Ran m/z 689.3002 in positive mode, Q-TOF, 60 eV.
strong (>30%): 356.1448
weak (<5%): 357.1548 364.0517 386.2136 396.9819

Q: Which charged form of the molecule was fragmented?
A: [2M+Na]+
Q: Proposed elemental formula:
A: C16H22F3NO3
Q: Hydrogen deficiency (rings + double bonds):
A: 5
